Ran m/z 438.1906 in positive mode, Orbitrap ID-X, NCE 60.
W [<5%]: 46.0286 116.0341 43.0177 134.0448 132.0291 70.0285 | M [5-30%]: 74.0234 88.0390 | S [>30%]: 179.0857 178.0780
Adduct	[M+H]+
Formula	C25H27NO6
Groups	carboxylic acid; ester; carbamate; benzene ring
Smiles	O=C(CC(NC(=O)OCC1c2ccccc2-c2ccccc21)C(=O)O)OC1CCCCC1
Name	Fmoc-Asp(OcHex)-OH
